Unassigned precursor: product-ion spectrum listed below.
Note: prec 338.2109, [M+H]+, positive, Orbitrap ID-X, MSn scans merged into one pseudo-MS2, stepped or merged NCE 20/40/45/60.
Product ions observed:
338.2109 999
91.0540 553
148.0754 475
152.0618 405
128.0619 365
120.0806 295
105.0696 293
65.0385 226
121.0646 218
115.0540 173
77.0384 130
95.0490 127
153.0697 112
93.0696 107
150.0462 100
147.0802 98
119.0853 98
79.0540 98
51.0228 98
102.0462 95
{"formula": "C22H27NO2", "class": "Steroids and steroid derivatives / Estrane steroids", "smiles": "C#CC1(O)CCC2C3CCC4=Cc5oncc5CC4(C)C3CCC21C", "name": "Danatrol"}
